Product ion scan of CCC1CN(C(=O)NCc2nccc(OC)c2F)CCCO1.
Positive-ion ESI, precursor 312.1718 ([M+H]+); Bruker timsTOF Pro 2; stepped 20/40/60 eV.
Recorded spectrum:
+++ (30-100%): m/z 140.0509 [C7H7FNO+], 183.0570 [C8H8FN2O2+]
++ (5-30%): m/z 130.1229 [C7H16NO+]
+ (0-5%): m/z 78.0342 [C5H4N+], 106.0291 [C6H4NO+], 158.0614, 312.1722 [C15H23FN3O3+]
CCS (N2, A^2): 174.2
